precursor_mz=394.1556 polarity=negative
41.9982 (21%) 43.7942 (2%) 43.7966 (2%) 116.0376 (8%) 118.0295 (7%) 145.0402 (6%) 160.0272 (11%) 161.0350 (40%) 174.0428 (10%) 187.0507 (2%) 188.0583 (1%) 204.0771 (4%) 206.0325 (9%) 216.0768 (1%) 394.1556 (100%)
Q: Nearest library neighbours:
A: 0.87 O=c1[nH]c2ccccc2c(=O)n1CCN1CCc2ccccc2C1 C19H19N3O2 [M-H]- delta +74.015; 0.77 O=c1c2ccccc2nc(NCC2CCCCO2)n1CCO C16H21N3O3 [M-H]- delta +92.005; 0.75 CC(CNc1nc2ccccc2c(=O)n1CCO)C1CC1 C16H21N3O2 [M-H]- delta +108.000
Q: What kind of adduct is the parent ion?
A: [M-H]-
Q: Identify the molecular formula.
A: C22H22FN3O3
Q: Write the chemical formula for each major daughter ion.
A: 161.0350 C8H5N2O2-; 160.0272 C8H4N2O2-; 41.9982 CNO-
Q: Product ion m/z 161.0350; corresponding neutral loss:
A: C14H16FNO
Q: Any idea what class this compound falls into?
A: Organic oxygen compounds > Organooxygen compounds > Carbonyl compounds
Q: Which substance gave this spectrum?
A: Ketanserin
Q: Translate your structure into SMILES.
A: O=C(c1ccc(F)cc1)C1CCN(CCn2c(=O)[nH]c3ccccc3c2=O)CC1
Q: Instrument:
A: Orbitrap ID-X
Q: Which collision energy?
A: stepped or merged NCE 20/60
